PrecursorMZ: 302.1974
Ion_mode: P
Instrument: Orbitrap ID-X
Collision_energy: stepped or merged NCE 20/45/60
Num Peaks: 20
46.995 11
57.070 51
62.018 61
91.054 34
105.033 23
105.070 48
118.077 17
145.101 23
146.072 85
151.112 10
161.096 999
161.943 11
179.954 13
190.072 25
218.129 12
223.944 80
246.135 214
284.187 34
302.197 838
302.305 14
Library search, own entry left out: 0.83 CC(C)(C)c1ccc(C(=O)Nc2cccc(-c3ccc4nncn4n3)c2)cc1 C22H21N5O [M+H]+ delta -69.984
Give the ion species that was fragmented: [M+H]+
So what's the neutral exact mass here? 301.1903
Candidate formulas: C16H23N5O (-0.5 ppm), C16H31NS2 (+1.1 ppm), C11H23F4N5 (+3.9 ppm), C15H27NO5 (+4.0 ppm), C13H24FN5O2 (-4.2 ppm); 6 CHNOPSFCl formulas within 5 ppm
Based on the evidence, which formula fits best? C16H23N5O
NEUTRAL_LOSSES: H2O (water) to 284.187; C4H8 (butene) to 246.135
What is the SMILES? CC(C)(C)c1ccc(C(=O)Nc2nnn(CCCC)n2)cc1
Name: 4-tert-butyl-N-(2-butyl-2H-tetrazol-5-yl)benzamide
